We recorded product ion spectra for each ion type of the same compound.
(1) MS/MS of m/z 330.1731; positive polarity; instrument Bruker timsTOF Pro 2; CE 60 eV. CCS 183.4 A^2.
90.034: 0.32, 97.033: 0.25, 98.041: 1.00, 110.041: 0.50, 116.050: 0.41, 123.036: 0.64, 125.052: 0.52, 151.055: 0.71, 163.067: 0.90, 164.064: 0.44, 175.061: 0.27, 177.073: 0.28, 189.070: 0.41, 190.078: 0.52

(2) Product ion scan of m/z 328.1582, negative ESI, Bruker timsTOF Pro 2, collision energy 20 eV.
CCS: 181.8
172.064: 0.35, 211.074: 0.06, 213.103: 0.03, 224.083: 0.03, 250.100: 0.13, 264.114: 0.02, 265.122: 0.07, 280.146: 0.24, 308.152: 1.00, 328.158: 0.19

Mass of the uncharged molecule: 329.1658 from 330.1731 as [M+H]+; 329.1655 from 328.1582 as [M-H]-.
FORMULA	C17H20FN5O
FRAGMENTS	from the [M-H]- precursor, 308.152 C17H18N5O-
SMILES	CC(CC(=O)Nc1cc(-n2nnnc2C2CC2)ccc1F)C1CC1
